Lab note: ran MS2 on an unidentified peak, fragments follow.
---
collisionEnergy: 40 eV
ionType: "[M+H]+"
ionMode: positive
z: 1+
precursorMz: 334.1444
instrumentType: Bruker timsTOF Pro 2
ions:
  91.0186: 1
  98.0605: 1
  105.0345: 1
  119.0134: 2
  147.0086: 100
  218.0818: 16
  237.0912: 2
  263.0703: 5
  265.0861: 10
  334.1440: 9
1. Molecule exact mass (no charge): 333.1365
2. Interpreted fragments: 265.0861 C17H13O3+; 263.0703 C17H11O3+
3. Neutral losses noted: C4H9N (pyrrolidine) to 263.0703
4. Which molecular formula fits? C21H19NO3
5. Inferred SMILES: Cc1c(-c2ccccc2)oc2c(C(=O)N3CCCC3)cccc2c1=O
